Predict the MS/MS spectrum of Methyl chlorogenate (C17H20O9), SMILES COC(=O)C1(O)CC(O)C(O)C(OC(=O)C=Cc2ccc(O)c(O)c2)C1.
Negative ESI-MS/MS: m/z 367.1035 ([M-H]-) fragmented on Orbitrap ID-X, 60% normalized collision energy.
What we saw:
  m/z (Th)     height
=====================
  179.0347          6
  161.0242         19
  135.0449        100
  134.0371         11
  133.0293         17
  107.0500          3
   85.0292          7
